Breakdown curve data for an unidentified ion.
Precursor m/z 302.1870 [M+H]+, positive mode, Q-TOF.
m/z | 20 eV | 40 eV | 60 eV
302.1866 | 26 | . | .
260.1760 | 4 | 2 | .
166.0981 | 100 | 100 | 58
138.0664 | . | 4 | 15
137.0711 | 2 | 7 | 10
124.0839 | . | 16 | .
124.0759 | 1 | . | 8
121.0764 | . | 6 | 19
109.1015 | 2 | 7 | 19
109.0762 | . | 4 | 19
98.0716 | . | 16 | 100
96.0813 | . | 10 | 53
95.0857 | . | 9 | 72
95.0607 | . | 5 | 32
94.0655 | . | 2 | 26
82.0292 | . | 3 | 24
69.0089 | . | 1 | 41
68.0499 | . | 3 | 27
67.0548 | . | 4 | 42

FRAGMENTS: 166.0981 C8H12N3O+, 138.0664 C6H8N3O+, 121.0764 C7H9N2+, 109.1015 C8H13+, 109.0762 C6H9N2+, 96.0813 C6H10N+, 95.0857 C7H11+, 95.0607 C5H7N2+
FORMULA: C17H23N3O2
SMILES: O=C1CC(c2noc(CC3CC4CCC3C4)n2)CN1C1CC1
NAME: 4-[5-({bicyclo[2.2.1]heptan-2-yl}methyl)-1,2,4-oxadiazol-3-yl]-1-cyclopropylpyrrolidin-2-one
